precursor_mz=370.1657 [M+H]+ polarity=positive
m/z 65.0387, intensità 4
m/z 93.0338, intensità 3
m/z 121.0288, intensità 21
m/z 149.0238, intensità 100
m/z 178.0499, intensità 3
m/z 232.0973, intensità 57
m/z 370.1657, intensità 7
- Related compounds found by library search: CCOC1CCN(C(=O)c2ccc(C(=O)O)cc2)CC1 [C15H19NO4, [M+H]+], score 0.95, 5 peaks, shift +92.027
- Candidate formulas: C21H23NO5 (+2.2 ppm), C11H24FN7O4S (-2.8 ppm), C15H24N5O4P (+5.0 ppm), C10H25ClN9O2P (+7.3 ppm); 66 CHNOPSFCl formulas within 10 ppm
- What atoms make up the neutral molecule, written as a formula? C21H23NO5
- What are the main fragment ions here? 232.0973 C13H14NO3+; 149.0238 C8H5O3+; 121.0288 C7H5O2+
- What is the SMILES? CCOc1ccccc1OC1CCN(C(=O)c2ccc(C(=O)O)cc2)CC1
- Which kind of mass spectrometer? Bruker timsTOF Pro 2
- Which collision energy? 20/40/60 eV combined
- Collision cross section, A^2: 192.6
